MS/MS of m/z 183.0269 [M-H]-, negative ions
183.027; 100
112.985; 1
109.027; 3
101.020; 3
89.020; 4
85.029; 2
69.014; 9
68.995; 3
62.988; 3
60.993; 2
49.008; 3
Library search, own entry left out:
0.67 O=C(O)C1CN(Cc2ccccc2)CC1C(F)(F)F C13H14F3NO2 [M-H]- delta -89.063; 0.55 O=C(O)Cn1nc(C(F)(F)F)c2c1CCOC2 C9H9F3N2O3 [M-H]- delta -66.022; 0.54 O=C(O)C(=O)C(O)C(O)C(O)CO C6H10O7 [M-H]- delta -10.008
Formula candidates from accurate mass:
C4H12N2O2S2 (+0.9 ppm), C12H8S (-2.7 ppm), C6H7F3O3 (-3.0 ppm), C9H6F2O2 (+3.2 ppm)
Q: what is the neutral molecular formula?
C6H7F3O3
Fragment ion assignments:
89.020 C4H3F2-, 49.008 C4H-
How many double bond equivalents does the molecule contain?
2
Resolved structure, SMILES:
O=C(O)C1CCOC1C(F)(F)F
Which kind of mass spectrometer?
Orbitrap ID-X
Which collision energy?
NCE 30
